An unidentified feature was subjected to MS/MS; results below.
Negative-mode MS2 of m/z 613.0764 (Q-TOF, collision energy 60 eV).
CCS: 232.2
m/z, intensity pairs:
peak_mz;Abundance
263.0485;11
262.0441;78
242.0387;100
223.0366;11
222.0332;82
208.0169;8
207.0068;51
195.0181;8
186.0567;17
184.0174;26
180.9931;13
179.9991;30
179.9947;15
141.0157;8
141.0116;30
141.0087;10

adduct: [2M-H]-
formula: C12H12ClF2NO4
groups: carboxylic acid; amide; methoxy; benzene ring; aryl chloride
name: 2-[(4-chloro-3-methoxyphenyl)formamido]-4,4-difluorobutanoic acid
smiles: COc1cc(C(=O)NC(CC(F)F)C(=O)O)ccc1Cl
